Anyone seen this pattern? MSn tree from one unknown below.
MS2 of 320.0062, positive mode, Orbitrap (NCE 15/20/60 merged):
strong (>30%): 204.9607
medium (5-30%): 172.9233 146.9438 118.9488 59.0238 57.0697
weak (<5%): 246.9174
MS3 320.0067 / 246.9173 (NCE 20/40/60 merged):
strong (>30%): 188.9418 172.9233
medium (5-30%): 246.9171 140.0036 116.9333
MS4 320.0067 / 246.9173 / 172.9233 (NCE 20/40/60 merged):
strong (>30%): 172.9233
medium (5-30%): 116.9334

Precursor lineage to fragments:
C10H15BrN3O2S+, minus C4H11N gives C6H4BrN2O2S+, minus CH2N2S gives C5H2BrO2+
Adduct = [M+H]+
Formula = C10H14BrN3O2S
Smiles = CC(C)CNC(=S)NNC(=O)c1ccc(Br)o1
